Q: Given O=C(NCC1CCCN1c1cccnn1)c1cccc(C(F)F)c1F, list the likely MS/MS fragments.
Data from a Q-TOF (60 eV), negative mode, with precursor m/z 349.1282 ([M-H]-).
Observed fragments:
145.027 8
125.021 100
105.015 40
85.009 8
Collision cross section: 192.4
